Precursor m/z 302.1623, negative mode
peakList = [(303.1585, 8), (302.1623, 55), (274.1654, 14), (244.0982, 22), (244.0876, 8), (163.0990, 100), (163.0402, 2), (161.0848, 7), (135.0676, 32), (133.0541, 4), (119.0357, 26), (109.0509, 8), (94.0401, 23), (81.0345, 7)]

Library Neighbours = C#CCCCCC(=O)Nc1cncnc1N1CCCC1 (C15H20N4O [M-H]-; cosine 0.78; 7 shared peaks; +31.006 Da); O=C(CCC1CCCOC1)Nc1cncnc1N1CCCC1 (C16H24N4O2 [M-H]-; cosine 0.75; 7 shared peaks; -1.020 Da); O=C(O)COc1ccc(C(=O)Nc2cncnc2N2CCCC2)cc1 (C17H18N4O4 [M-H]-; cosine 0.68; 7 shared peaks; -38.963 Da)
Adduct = [M-H]-
Neutral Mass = 303.1695
Formula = C15H21N5O2
Fragments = 244.0982 C12H12N4O2-, 244.0876 C11H10N5O2-, 163.0990 C8H11N4-, 135.0676 C6H7N4-, 119.0357 C5H3N4-, 109.0509 C4H5N4-, 94.0401 C4H4N3-, 81.0345 C5H5O-
Smiles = CN1CCC(C(=O)Nc2cncnc2N2CCCC2)CC1=O
Instrument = Bruker timsTOF Pro 2
Collision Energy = 40 eV
Ccs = 186.0
